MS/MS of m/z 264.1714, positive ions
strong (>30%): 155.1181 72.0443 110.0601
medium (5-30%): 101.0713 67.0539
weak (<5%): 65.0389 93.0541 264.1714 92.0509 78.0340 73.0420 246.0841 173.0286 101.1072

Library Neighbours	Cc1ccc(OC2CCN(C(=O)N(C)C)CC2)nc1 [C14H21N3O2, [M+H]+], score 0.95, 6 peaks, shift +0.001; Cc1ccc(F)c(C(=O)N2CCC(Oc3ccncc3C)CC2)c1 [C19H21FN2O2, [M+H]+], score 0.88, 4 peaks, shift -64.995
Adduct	[M+H]+
Formula	C14H21N3O2
Smiles	Cc1cccc(OC2CCN(C(=O)N(C)C)CC2)n1
Instrument	Bruker timsTOF Pro 2
Collision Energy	20/40/60 eV combined
Ccs	154.6
